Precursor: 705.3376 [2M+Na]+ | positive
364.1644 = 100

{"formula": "C19H23N3O3", "instrument": "Bruker timsTOF Pro 2", "collision_energy": "stepped 20/40/60 eV", "ccs": "278.6"}
